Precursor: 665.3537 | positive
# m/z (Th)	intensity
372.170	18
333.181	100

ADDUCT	[2M+H]+
NEUTRAL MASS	332.1736
FORMULA	C18H24N2O4
PRECURSOR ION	C36H49N4O8+
FRAGMENTS	333.181 C18H25N2O4+
INSTRUMENT	Bruker timsTOF Pro 2
COLLISION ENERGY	20 eV
CCS	252.0
